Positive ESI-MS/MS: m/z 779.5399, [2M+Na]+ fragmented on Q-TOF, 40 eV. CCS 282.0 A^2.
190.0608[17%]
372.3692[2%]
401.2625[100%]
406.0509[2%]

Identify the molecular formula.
C19H34N6O2
Please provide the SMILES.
COCCn1cc(NC(=O)NCC2(N3CCCCC3)CCN(C)CC2)cn1
